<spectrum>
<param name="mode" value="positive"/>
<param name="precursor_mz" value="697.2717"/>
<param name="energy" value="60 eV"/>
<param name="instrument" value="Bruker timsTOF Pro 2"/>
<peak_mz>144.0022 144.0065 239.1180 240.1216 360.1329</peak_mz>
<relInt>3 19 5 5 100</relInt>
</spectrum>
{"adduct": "[2M+Na]+", "formula": "C19H19N3O3", "precursor_ion": "C38H38N6NaO6+", "fragments": "360.1329 C19H19N3NaO3+; 239.1180 C15H15N2O+; 144.0065 C6H3NNaO2+", "groups": "amide; lactam; benzene ring; pyridine; piperidine", "smiles": "O=C1Nc2ccccc2C1C1CCN(C(=O)c2cccnc2O)CC1", "name": "3-[1-(2-hydroxypyridine-3-carbonyl)piperidin-4-yl]-2,3-dihydro-1H-indol-2-one"}
